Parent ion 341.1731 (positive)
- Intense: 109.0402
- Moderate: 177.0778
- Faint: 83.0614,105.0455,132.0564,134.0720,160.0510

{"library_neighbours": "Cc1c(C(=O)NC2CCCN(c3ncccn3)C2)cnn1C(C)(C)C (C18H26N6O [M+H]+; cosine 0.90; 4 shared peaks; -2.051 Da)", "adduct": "[M+H]+", "neutral_mass": "340.1648", "formula": "C17H20N6O2", "precursor_ion": "C17H21N6O2+", "smiles": "CCC(C)n1nc(C(=O)Nc2nc3cc(C(N)=O)ccc3[nH]2)cc1C", "instrument": "Bruker timsTOF Pro 2", "collision_energy": "60 eV", "ccs": "193.0"}
